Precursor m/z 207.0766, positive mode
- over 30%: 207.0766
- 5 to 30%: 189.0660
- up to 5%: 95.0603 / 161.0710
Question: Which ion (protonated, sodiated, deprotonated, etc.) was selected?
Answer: [M+H]+
Question: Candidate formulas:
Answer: C10H10N2O3 (+0.9 ppm), C8H12F2N2S (+1.9 ppm), C7H11FN2O4 (-4.7 ppm)
Question: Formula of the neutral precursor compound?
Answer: C10H10N2O3
Question: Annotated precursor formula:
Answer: C10H11N2O3+
Question: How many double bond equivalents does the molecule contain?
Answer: 7
Question: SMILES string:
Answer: C1(C)(C(=O)O)CC(=O)N=C2C=CC=CN21
Question: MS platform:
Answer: Orbitrap ID-X
Question: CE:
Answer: 20% (normalized)
